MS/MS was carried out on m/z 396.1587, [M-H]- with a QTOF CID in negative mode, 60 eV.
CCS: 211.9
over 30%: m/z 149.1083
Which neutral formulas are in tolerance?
C16H29FNO7P (-1.5 ppm), C18H27N3O5S (-2.9 ppm), C21H23N3O5 (+5.6 ppm), C14H26ClF2N7S (+8.3 ppm), C16H30ClFN3O3P (-9.5 ppm); 105 CHNOPSFCl formulas within 10 ppm
Predicted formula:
C18H27N3O5S
Assigned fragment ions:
149.1083 C9H13N2-
Putative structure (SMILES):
CCc1nc(S(=O)(=O)N2CCC(C3CCCO3)C2C(=O)O)cn1CC1CC1
